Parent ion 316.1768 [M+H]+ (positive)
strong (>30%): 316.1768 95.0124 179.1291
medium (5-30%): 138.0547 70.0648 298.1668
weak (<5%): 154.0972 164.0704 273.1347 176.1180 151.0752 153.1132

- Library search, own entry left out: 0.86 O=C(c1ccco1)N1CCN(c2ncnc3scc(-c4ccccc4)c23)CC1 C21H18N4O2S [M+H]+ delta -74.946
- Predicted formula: C16H21N5O2
- Which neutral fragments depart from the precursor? H2O (water) to 298.1668
- What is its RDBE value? 9
- Key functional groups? amide; piperazine; furan; pyrimidine
- Compound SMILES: Cc1cc(N(C)C)nc(N2CCN(C(=O)c3ccco3)CC2)n1
- Instrument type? Orbitrap ID-X
- Energy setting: merged NCE 20/45/60
